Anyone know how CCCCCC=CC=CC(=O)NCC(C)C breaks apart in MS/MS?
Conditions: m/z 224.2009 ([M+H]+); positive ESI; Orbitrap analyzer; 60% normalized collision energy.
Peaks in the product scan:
- major (>30%): 95.0487 81.0694 81.0330 69.0694 67.0538 57.0695 55.0539 53.0383 41.0384
- moderate (5-30%): 98.0596 84.0438 79.0537 55.0175
